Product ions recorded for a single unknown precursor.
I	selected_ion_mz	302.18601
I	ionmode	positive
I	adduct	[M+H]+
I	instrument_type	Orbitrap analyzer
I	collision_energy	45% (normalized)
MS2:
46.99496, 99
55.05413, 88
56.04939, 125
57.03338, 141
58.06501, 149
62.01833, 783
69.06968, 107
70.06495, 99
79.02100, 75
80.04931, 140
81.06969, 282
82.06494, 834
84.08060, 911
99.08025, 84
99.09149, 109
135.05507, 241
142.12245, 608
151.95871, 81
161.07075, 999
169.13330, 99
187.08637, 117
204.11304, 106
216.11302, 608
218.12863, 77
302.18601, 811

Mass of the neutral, [M+H]+ basis: 302.18601 - 1.0073 = 301.1787 Da
Within 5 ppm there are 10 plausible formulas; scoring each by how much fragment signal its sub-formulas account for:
C17H23N3O2 -1.0 ppm, 85%
C8H25FN7O2P -1.3 ppm, 62%
C10H20FN9O +4.1 ppm, 71%
C17H23N3O2 accounts for the largest share of fragment intensity and is selected (-1.0 ppm, RDBE 8).
Assigned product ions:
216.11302 C12H14N3O+, loss of C5H10O
161.07075 C9H9N2O+, loss of C8H15NO
142.12245 C8H16NO+, loss of C9H8N2O
84.08060 C5H10N+, loss of C12H14N2O2
82.06494 C5H8N+, loss of C12H16N2O2
Substructure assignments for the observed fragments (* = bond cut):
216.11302 *CN1CCN(c2nc3ccccc3o2)CC1
Final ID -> c1ccc2oc(N3CCN(CC4CCCOC4)CC3)nc2c1 | C17H23N3O2
